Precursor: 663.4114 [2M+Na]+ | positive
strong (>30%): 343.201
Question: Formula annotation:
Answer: C18H28N2O3
Question: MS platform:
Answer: Bruker timsTOF Pro 2
Question: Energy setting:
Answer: 20/40/60 eV combined
Question: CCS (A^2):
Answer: 249.7
